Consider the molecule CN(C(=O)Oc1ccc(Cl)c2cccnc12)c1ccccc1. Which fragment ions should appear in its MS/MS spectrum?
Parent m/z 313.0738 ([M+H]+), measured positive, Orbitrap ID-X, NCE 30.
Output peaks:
106.0646:16 134.0594:100 205.9999:15 271.0258:3
